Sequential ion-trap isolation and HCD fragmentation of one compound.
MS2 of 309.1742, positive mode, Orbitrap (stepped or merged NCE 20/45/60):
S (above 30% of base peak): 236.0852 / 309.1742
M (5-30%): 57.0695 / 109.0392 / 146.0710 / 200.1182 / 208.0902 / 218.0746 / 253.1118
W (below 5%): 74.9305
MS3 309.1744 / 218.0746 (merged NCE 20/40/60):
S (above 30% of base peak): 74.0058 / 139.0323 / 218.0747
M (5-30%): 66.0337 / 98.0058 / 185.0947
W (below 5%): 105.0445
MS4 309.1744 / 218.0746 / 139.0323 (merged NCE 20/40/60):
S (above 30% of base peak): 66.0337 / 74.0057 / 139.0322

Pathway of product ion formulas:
C15H25N4OS+, minus C4H13NO gives C11H12N3S+, minus C5H5N gives C6H7N2S+
Adduct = [M+H]+
Formula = C15H24N4OS
Smiles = CSc1nc(C)cc(N2CCC(C(=O)NC(C)(C)C)C2)n1
